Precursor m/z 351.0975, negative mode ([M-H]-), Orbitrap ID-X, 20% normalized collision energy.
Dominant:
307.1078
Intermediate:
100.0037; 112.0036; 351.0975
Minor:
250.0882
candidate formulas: C15H20F3O4P (-1.0 ppm), C19H19ClF2O2 (+1.7 ppm), C19H16N2O5 (-3.3 ppm), C11H18ClFN6O4 (-4.1 ppm), C22H18ClFO (+5.0 ppm); 53 CHNOPSFCl formulas within 5 ppm
formula: C19H16N2O5
fragments: 307.1078 C18H15N2O3-; 100.0037 C3H2NO3-
rdbe: 13
smiles: Cc1nc(C(=O)NCC(=O)O)c(O)c2ccc(Oc3ccccc3)cc12
name: Roxadustat
